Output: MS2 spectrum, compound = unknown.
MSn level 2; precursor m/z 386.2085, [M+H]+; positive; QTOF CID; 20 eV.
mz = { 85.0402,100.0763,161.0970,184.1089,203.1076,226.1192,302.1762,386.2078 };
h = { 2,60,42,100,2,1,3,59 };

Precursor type [M+H]+; M(neutral) = 386.2085 - 1.0073 = 385.2012 Da.
Of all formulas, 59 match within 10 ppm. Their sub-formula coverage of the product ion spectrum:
C18H28FN3O5 -0.2 ppm, 100%
C14H27N9O2S +1.0 ppm, 100%
C21H27N3O4 +2.8 ppm, 100%
Equal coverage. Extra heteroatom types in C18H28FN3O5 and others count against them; C21H27N3O4 stands (+2.8 ppm, RDBE 10).
Taking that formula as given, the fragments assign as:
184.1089 C8H14N3O2+, loss of C13H14O2
161.0970 C11H13O+, loss of C10H15N3O3
100.0763 C5H10NO+, loss of C16H18N2O3
Assigned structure COc1ccc2c(c1)CCCC2CC(=O)N1CC(OC)CC1c1nnc(C)o1; molecular formula C21H27N3O4.
